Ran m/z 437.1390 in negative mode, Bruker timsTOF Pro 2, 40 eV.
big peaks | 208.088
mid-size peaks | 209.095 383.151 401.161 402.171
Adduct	[M+Cl]-
Formula	C23H22N4O3
Precursor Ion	C23H22ClN4O3-
Fragments	401.161 C23H21N4O3-, 383.151 C23H19N4O2-, 208.088 C13H10N3-
Groups	amide; imide; benzene ring; imidazole
Smiles	O=C(CN1C(=O)C2CCCCC2C1=O)Nc1ccccc1-c1nc2ccccc2[nH]1
